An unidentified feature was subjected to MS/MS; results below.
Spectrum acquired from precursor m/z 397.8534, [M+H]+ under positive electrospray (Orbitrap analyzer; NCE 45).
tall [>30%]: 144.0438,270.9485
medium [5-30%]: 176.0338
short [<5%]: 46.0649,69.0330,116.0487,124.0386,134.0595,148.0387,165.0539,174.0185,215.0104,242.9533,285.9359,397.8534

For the [M+H]+ case the neutral comes to 397.8534 - 1.0073 = 396.8461 Da.
Allowing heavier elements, C9H5I2NO fits at +0.2 ppm (RDBE 7).
Fragment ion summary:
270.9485 C9H6INO+, loss of an iodine radical (I)
144.0438 C9H6NO+, loss of I2
Our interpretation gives iodoquinol (C9H5I2NO): Oc1c(I)cc(I)c2cccnc12
Isomers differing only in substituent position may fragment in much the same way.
